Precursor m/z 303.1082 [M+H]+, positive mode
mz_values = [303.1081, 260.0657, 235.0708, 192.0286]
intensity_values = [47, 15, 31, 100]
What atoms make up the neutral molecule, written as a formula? C15H15FN4S
Ion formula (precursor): C15H16FN4S+
Enter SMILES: Fc1ccc(-c2nc(CNCCn3cccn3)cs2)cc1
Instrument: Bruker timsTOF Pro 2
Collision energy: 20 eV
Collision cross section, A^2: 171.0
